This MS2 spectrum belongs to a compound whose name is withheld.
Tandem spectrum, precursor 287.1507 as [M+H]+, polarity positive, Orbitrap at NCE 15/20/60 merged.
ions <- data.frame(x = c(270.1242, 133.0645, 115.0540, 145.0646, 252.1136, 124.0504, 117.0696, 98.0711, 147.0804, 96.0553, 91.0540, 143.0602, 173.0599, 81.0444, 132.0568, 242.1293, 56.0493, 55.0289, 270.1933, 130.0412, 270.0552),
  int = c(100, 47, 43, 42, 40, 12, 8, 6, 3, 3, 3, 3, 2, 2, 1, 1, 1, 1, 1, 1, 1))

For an [M+H]+ ion, the uncharged species has mass 287.1507 - 1.0073 = 286.1434 Da.
Within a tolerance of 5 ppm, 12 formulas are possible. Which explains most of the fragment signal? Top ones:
C7H20ClFN8O +0.6 ppm, 51%
C15H18N4O2 +1.6 ppm, 87%
C9H24Cl2N6 -1.8 ppm, 51%
C12H19FN4O3 -2.4 ppm, 59%
C13H23N2O3P -4.2 ppm, 65%
C15H18N4O2 accounts for m/z 124.0504 as C5H6N3O+, something the runner-up C13H23N2O3P cannot do.
Record: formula C15H18N4O2; mass accuracy +1.6 ppm; RDBE 9; chosen by fragment support.
So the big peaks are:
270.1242 C15H16N3O2+, loss of ammonia (H3N)
252.1136 C15H14N3O+, loss of H5NO
147.0804 C10H11O+, loss of C5H8N4O
145.0646 C10H9O+, loss of C5H10N4O
133.0645 C9H9O+, loss of C6H10N4O
124.0504 C5H6N3O+, loss of C10H13NO
117.0696 C9H9+, loss of C6H10N4O2
115.0540 C9H7+, loss of C6H12N4O2
98.0711 C4H8N3+, loss of C11H11NO2
Proposed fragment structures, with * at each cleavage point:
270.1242 *C1(C(=O)Nc2ccn(C)n2)CCc2c(OC)cccc21
147.0804 *C1(*)CCc2c(OC)cccc21
145.0646 *C1(*)CCc2c(OC)cccc21
133.0645 *CCc1c(*)cccc1OC
This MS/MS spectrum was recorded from COc1cccc2c1CCC2(N)C(=O)Nc1ccn(C)n1, which has the formula C15H18N4O2.
No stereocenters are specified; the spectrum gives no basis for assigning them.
